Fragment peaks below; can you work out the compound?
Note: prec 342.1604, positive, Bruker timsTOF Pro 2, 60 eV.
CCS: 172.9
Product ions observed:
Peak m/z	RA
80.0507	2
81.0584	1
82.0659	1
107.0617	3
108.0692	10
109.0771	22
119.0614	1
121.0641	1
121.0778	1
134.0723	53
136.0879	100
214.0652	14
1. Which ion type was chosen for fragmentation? [M+H]+
2. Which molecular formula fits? C14H23N5O3S
3. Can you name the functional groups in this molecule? amide, tertiary amine, sulfonamide, piperazine, pyrazole
4. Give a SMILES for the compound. CN1CCN(C(=O)C2c3cnn(C)c3CCN2S(C)(=O)=O)CC1
